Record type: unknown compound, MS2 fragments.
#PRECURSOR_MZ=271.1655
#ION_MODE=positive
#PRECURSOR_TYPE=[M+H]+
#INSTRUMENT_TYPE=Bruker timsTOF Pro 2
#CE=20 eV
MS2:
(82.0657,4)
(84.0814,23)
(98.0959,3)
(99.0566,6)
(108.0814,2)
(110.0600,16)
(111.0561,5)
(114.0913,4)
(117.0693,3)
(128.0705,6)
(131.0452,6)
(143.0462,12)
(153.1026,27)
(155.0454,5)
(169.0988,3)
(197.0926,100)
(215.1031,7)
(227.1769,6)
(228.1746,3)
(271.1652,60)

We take [M+H]+, so the intact neutral weighs 271.1655 - 1.0073 = 270.1582 Da.
Against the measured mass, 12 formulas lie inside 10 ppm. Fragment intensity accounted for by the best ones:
C13H22N2O4 +1.0 ppm, 98%
C7H23N6O3P +4.8 ppm, 73%
C11H19FN6O -8.2 ppm, 88%
For C13H22N2O4, m/z 131.0452 corresponds to C4H7N2O3+; C11H19FN6O offers no such fragment.
Top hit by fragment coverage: C13H22N2O4 [+1.0 ppm, RDBE 4]
How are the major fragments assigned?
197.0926 C9H13N2O3+, loss of C4H10O
153.1026 C8H13N2O+, loss of C5H10O3
143.0462 C5H7N2O3+, loss of C8H16O
110.0600 C6H8NO+, loss of C7H15NO3
84.0814 C5H10N+, loss of C8H13NO4; tetrahydropyridinium (piperidine type)
Product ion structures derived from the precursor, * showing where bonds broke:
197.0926 *C1CCN(C(=O)C2COC(=O)N2)CC1
110.0600 *C(=O)N1CCC(*)CC1
84.0814 *C1CCN(*)CC1
The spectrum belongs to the C13H22N2O4 compound O=C1NC(C(=O)N2CCC(OCC(C)C)CC2)CO1.
